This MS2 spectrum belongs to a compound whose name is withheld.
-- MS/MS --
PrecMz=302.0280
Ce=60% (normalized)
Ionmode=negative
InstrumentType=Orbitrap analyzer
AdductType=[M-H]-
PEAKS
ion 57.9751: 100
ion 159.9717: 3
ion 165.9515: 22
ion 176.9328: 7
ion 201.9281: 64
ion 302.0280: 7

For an [M-H]- ion, the uncharged species has mass 302.0280 + 1.0073 = 303.0353 Da.
A 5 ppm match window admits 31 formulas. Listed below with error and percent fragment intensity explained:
C9H11FN5O2PS -0.8 ppm, 62%
C10H11ClFN5OS -1.4 ppm, 62%
C7H14FN3O5S2 -2.0 ppm, 53%
C13H10ClN5S +2.4 ppm, 62%
C12H15Cl2N3S -3.6 ppm, 100%
m/z 201.9281 fits C12H15Cl2N3S (as C7H2Cl2NS-) and rules out C13H10ClN5S.
Highest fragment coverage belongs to C12H15Cl2N3S, which deviates by -3.6 ppm and has RDBE 6.
Fragment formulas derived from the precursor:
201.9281 C7H2Cl2NS-, loss of C5H12N2
165.9515 C7HClNS-, loss of C5H13ClN2
159.9717 C6H4Cl2N-, loss of C6H10N2S
57.9751 CNS-, loss of C11H14Cl2N2
Cleavage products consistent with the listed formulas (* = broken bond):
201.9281 *C(=S)Nc1ccc(Cl)c(Cl)c1
159.9717 *Nc1ccc(Cl)c(Cl)c1
These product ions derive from CN1CCN(C(=S)Nc2ccc(Cl)c(Cl)c2)CC1, molecular formula C12H15Cl2N3S.
